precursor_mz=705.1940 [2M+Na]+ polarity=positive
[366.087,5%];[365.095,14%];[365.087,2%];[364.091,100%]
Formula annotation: C12H18F3N3O3S
Major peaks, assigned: 364.091 C12H18F3N3NaO3S+
How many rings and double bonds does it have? 4
Which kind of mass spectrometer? Bruker timsTOF Pro 2
Collision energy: stepped 20/40/60 eV
CCS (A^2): 249.5
